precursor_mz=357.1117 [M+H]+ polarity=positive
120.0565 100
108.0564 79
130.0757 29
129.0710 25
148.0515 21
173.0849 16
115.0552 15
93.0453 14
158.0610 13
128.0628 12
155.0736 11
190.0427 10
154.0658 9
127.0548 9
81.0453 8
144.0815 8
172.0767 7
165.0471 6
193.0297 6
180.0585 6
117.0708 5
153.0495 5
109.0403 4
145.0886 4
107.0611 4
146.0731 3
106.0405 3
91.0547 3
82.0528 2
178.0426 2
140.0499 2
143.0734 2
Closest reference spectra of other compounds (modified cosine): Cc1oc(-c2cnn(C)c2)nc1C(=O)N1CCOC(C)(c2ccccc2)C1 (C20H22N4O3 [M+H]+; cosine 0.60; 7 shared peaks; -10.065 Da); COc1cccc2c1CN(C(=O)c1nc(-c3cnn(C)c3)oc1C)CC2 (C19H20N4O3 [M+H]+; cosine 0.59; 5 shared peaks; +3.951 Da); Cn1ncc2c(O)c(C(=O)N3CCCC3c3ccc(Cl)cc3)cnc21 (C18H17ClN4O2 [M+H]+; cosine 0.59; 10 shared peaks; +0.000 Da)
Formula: C18H17ClN4O2
Propose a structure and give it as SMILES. Cc1cc(Cl)cc2c1CN(C(=O)c1cc(-c3cnn(C)c3)no1)CC2
Instrument: Bruker timsTOF Pro 2
Collision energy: 60 eV
CCS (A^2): 201.2
